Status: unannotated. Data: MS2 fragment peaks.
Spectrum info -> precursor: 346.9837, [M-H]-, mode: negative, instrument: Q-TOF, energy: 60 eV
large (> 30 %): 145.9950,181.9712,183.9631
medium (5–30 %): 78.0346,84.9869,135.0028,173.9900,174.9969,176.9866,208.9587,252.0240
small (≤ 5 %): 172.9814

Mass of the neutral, [M-H]- basis: 346.9837 + 1.0073 = 347.9910 Da
Note: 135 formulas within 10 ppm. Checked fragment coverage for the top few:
C9H6F2N6O3S2 -0.3 ppm, 100%
C14H9ClN4OS2 +1.0 ppm, 100%
C13H9N4O2PS2 +1.5 ppm, 100%
C12H5FN6O2S2 +3.0 ppm, 100%
The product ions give C14H9ClN4OS2 and C9H6F2N6O3S2 the same support; formula: C14H9ClN4OS2 (+1.0 ppm, RDBE 12).
Fragment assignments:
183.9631 C7H3ClNOS-, loss of C7H5N3S
84.9869 C2HN2S-, loss of C12H7ClN2OS
78.0346 C5H4N-, loss of C9H4ClN3OS2
Verdict: O=C(Nc1ccc(Sc2nncs2)c(Cl)c1)c1ccncc1 (formula C14H9ClN4OS2).
